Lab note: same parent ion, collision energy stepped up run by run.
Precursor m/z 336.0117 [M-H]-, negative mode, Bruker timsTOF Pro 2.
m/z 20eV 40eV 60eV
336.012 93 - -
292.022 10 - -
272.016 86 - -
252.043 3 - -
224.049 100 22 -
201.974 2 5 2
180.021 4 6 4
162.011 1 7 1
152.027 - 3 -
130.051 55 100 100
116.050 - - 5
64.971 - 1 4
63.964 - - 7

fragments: 130.051 C5H8NO3-
formula: C12H13ClFNO5S
smiles: O=C(O)C1CN(S(=O)(=O)Cc2c(F)cccc2Cl)CCO1
